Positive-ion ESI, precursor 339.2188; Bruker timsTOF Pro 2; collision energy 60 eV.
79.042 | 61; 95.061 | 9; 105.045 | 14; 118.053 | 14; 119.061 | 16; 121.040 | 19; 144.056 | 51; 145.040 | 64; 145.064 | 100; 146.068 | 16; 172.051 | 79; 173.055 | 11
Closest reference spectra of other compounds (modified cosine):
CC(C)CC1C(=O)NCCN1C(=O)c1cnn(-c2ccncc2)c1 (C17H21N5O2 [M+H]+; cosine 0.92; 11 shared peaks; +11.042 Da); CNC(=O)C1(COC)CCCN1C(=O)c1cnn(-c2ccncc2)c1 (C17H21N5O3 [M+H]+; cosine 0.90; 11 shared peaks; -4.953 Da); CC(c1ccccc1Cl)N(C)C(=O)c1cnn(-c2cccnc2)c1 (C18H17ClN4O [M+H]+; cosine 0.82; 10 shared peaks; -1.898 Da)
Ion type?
[M+H]+
Possible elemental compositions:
C20H26N4O (+2.5 ppm), C10H27FN10S (-2.9 ppm), C18H36Cl2O (-8.3 ppm), C14H31ClN4O3 (+9.0 ppm); 24 CHNOPSFCl formulas within 10 ppm
What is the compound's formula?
C20H26N4O
For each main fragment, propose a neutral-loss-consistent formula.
172.051 C9H6N3O+; 145.040 C8H5N2O+; 144.056 C8H6N3+; 121.040 C6H5N2O+; 79.042 C5H5N+
Structure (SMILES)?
O=C(c1cnn(-c2ccncc2)c1)N1CCCCC12CCCCCC2
